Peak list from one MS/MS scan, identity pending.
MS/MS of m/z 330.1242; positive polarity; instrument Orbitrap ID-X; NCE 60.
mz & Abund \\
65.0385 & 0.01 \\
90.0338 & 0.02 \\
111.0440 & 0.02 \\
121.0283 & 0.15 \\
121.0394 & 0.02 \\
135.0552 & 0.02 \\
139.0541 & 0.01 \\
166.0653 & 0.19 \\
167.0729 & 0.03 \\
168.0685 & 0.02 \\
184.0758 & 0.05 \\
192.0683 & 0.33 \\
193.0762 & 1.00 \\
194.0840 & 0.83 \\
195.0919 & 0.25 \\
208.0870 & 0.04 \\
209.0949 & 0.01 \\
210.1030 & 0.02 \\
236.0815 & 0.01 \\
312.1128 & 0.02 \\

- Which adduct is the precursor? [M+H]+
- Report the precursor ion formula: C20H16N3O2+
- State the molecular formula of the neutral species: C20H15N3O2
- What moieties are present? amide, phenol, aniline nitrogen, benzene ring, pyridine
- Write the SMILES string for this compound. O=C(NNc1c2ccccc2nc2ccccc12)c1ccc(O)cc1
